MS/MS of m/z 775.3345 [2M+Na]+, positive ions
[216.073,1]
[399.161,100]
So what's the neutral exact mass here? 376.1722. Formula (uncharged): C16H23F3N4O3. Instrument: Bruker timsTOF Pro 2. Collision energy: 20/40/60 eV combined. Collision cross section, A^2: 251.3.
